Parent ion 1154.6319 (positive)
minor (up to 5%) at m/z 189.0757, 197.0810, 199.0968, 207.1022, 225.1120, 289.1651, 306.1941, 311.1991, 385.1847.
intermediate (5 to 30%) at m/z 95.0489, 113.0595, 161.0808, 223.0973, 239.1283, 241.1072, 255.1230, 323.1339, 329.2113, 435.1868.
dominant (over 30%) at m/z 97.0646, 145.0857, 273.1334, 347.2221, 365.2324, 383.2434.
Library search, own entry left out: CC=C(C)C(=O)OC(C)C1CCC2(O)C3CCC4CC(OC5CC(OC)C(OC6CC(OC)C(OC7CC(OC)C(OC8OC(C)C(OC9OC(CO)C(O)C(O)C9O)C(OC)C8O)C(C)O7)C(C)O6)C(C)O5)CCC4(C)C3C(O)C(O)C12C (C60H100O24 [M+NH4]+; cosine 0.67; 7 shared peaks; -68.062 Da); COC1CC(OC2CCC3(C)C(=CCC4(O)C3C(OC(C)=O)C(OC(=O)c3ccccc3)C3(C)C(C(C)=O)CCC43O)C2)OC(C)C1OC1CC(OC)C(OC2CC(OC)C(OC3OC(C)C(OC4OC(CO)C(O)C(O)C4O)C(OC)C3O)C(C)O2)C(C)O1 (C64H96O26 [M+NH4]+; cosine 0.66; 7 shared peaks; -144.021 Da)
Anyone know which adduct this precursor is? [M+NH4]+
Neutral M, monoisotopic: 1136.5979
Which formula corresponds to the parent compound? C55H92O24
What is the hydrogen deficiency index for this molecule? 10
Q: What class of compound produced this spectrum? Lipids and lipid-like molecules > Steroids and steroid derivatives > Steroidal glycosides
Predicted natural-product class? Terpenoids > Steroids > Pregnane steroids
Anyone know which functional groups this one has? alcohol, methoxy, glycoside, steroid-type tetracycle
Connectivity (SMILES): COC1CC(OC2CCC3(C)C(=CCC4(O)C3C(O)C(O)C3(C)C(C(C)O)CCC43O)C2)OC(C)C1OC1CC(OC)C(OC2CC(OC)C(OC3OC(C)C(OC4OC(CO)C(O)C(O)C4O)C(OC)C3O)C(C)O2)C(C)O1
Which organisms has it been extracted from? Hoya carnosa
MS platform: Orbitrap ID-X
Collision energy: 15% (normalized)
